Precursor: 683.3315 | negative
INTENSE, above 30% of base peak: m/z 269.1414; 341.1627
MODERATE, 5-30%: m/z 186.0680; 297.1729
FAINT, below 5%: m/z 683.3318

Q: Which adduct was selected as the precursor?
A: [2M-H]-
Q: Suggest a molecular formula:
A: C18H22N4O3
Q: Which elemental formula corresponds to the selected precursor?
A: C36H43N8O6-
Q: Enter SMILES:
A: c1cnn(C2CCN(CC)CC2)c1NC(=O)c1cccc(C(=O)O)c1
Q: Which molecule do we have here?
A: 3-{[1-(1-ethylpiperidin-4-yl)-1H-pyrazol-5-yl]carbamoyl}benzoic acid
Q: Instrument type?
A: Bruker timsTOF Pro 2
Q: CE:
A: stepped 20/40/60 eV
Q: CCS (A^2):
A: 260.2
